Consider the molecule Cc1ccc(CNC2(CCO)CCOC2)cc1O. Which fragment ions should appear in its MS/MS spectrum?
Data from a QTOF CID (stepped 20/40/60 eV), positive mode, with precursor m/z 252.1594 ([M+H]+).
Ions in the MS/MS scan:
77.0394;18.7 [C6H5+]
91.0550;6.6 [C7H7+]
103.0549;8.6 [C8H7+]
121.0655;100.0 [C8H9O+]
252.1601;7.5 [C14H22NO3+]
Ion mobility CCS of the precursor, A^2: 161.5
